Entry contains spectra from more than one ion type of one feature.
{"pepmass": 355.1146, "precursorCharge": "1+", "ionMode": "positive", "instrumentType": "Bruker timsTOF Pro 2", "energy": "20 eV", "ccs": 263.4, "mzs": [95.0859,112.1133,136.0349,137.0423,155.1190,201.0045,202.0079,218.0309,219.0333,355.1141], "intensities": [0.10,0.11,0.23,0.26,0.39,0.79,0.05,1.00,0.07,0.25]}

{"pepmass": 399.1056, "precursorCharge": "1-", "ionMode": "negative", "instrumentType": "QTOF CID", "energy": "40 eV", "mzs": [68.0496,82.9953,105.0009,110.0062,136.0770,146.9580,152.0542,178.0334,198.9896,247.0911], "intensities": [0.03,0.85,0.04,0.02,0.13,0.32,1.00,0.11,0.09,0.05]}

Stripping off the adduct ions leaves 354.1073 from 355.1146 as [M+H]+; 354.1074 from 399.1056 as [M+HCOO]-.
What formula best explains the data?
C16H22N2O3S2
Major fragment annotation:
from the [M+HCOO]- precursor, 178.0334 C9H8NOS-, 152.0542 C8H10NS-, 146.9580 C4H3O2S2-, 136.0770 C8H10NO-, 82.9953 C4H3S-
Connectivity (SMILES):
CC1CC(NC(=O)NCC2=CCCCC2)c2ccsc2S1(=O)=O
